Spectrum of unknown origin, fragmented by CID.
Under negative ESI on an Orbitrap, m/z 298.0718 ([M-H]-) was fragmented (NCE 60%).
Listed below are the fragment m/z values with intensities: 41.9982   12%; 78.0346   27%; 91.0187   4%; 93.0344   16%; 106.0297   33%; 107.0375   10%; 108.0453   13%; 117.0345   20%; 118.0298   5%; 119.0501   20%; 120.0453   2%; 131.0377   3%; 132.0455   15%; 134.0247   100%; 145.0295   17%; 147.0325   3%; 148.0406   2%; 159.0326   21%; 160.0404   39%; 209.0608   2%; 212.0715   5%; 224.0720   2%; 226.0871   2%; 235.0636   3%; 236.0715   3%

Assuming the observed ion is [M-H]-, M is 298.0718 + 1.0073 = 299.0791 Da.
Formula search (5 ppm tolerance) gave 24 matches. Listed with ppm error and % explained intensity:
C16H13NO5 -1.0 ppm, 100%
C11H14ClN5O3 +1.9 ppm, 97%
C10H14N5O4P +2.5 ppm, 98%
Tied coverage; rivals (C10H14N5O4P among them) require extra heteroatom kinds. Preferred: C16H13NO5, -1.0 ppm, RDBE 11.
Annotated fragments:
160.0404 C9H6NO2-, loss of C7H6O3
159.0326 C9H5NO2-, loss of C7H7O3
134.0247 C7H4NO2-, loss of C9H8O3
119.0501 C8H7O-, loss of C8H5NO4
117.0345 C8H5O-, loss of C8H7NO4
106.0297 C6H4NO-, loss of C10H8O4
78.0346 C5H4N-, loss of C11H8O5
So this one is Avenanthramide A, C16H13NO5, with SMILES O=C(O)c1cc(O)ccc1NC(=O)C=Cc1ccc(O)cc1.
Compound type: Phenylpropanoids and polyketides > Cinnamic acids and derivatives > Hydroxycinnamic acids and derivatives
Reported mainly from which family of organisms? Poaceae
